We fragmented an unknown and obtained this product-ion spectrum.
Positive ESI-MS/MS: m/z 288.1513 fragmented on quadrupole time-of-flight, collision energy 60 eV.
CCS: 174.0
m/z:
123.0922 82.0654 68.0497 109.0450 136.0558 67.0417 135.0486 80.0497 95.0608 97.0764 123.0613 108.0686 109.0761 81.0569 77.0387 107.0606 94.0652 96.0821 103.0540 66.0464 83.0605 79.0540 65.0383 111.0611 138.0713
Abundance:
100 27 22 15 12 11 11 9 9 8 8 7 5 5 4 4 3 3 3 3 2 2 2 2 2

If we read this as [M+H]+, the neutral should be 288.1513 - 1.0073 = 287.1440 Da.
Mass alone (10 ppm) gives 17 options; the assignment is C16H18FN3O, error +2.2 ppm, RDBE 9.
Working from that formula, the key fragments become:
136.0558 C8H7FN+, loss of C8H12N2O
135.0486 C8H6FN+, loss of C8H13N2O
123.0922 C7H11N2+, loss of C9H8FNO
109.0450 C7H6F+, loss of C9H13N3O; fluorobenzyl
82.0654 C5H8N+, loss of C11H11FN2O
68.0497 C4H6N+, loss of C12H13FN2O
67.0417 C4H5N+, loss of C12H14FN2O
Substructure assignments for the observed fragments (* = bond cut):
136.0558 *N1Cc2cccc(F)c2C1
135.0486 *N1Cc2cccc(F)c2C1
123.0922 *C(C)c1c(C)n[nH]c1C
It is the C16H18FN3O compound drawn as Cc1n[nH]c(C)c1C(C)C(=O)N1Cc2cccc(F)c2C1.
Some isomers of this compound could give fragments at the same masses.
